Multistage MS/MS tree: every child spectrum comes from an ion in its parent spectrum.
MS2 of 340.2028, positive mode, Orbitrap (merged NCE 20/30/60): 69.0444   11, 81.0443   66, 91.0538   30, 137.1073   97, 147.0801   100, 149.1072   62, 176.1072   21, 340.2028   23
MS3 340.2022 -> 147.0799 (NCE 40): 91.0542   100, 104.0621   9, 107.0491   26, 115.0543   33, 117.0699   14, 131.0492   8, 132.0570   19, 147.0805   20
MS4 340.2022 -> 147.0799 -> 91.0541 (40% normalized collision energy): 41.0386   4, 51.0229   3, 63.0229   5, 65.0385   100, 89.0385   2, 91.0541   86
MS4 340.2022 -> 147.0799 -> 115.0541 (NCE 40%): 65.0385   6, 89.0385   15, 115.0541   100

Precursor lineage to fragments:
C20H26N3O2+ -(C10H15N3O)-> C10H11O+ -(C3H4O)-> C7H7+
C20H26N3O2+ -(C10H15N3O)-> C10H11O+ -(CH4O)-> C9H7+
PRECURSOR_TYPE: [M+H]+. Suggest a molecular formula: C20H25N3O2. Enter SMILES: COc1cccc2c1C(C(=O)NCc1cnn(CC3CCC3)c1)CC2.
